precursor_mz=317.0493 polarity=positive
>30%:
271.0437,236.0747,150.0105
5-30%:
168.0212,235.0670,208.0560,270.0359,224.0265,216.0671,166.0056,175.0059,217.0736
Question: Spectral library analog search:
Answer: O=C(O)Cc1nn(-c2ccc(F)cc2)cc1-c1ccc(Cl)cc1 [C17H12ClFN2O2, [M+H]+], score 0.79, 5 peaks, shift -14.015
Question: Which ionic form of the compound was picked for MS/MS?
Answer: [M+H]+
Question: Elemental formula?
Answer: C16H10ClFN2O2
Question: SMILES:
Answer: O=C(O)c1cc(Nc2ccc(F)cc2)c2cccc(Cl)c2n1
Question: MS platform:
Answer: Orbitrap ID-X
Question: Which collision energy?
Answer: 60% (normalized)
